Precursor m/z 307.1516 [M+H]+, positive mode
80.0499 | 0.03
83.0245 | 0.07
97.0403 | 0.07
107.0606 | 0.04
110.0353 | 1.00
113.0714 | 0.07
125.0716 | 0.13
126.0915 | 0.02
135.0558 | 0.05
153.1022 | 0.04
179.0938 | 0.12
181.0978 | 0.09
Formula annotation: C13H18N6O3
Best-matching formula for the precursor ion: C13H19N6O3+
Functional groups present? amide, pyrazole
Propose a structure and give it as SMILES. CCn1cc(OC2COCC2NC(=O)c2cnn(C)n2)cn1
Which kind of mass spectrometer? Bruker timsTOF Pro 2
Energy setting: 40 eV
Collision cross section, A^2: 172.0
